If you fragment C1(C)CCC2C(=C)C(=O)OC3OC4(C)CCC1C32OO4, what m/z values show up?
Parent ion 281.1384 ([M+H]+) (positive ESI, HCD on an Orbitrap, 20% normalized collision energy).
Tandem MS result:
|m/z|Abundance|Annotation|
|-----|-----|-----|
|131.085|0.94|C10H11+|
|159.080|0.96|C11H11O+|
|171.116|0.61|C13H15+|
|177.091|0.82|C11H13O2+|
|187.075|0.58|C12H11O2+|
|189.127|0.43|C13H17O+|
|199.112|0.90|C14H15O+|
|203.107|0.50|C13H15O2+|
|217.122|0.82|C14H17O2+|
|227.107|0.69|C15H15O2+|
|245.117|1.00|C15H17O3+|
|263.128|0.65|C15H19O4+|
